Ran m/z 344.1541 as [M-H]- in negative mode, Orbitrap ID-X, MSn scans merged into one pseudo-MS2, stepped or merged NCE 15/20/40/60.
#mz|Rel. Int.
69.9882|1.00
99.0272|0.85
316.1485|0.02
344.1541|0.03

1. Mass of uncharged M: 345.1623
2. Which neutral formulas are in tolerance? C14H21F2N5O3 (+0.4 ppm), C18H24N3O2P (+2.2 ppm), C17H23N5OS (-2.8 ppm), C17H20FN5O2 (+3.7 ppm); 23 CHNOPSFCl formulas within 5 ppm
3. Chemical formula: C17H23N5OS
4. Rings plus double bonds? 9
5. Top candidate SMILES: CCCc1nnsc1C(=O)NCC1CCN(c2ccncc2)CC1
